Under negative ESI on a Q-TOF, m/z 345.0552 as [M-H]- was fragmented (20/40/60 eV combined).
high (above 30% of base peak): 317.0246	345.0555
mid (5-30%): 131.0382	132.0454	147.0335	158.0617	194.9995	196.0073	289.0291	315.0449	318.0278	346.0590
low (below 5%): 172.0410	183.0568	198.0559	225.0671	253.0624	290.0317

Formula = C16H14N2O5S
Groups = lactam; aniline nitrogen; sulfonamide; benzene ring
Smiles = O=C1Cc2cc(S(=O)(=O)Nc3ccc4c(c3)OCCO4)ccc2N1
